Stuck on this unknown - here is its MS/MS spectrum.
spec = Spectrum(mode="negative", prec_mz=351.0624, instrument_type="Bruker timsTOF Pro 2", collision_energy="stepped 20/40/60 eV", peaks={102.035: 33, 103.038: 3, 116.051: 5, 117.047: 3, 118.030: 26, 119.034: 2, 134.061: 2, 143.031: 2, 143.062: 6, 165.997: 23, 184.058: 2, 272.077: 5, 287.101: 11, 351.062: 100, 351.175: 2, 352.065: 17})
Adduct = [M-H]-
Formula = C16H14F2N2O3S
Smiles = CC(NS(=O)(=O)c1ccc(C#N)cc1)c1cccc(OC(F)F)c1
